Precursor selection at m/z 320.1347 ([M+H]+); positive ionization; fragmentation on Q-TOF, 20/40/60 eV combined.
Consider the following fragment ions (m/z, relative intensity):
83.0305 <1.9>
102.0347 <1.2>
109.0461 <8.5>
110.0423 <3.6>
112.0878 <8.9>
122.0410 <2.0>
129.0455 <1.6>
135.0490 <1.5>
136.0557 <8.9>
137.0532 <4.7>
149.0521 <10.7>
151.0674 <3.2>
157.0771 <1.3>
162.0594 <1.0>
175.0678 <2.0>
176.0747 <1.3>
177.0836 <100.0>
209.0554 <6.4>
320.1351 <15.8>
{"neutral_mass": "319.1267", "precursor_ion": "C15H19FN5S+", "fragments": "209.0554 C10H10FN2S+, 177.0836 C10H10FN2+, 151.0674 C8H8FN2+, 149.0521 C8H6FN2+, 112.0878 C5H10N3+, 109.0461 C7H6F+", "diagnostic_ions": "109.0461 = fluorobenzyl", "formula": "C15H18FN5S", "rdbe": "9", "groups": "thioether; benzene ring; imidazole; aryl fluoride", "smiles": "CCc1nnc(SCc2nc3c(F)cccc3n2CC)n1C"}
